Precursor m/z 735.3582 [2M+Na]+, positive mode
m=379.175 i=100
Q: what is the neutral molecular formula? C19H24N4O3. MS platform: Bruker timsTOF Pro 2. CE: 40 eV. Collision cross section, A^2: 271.9.
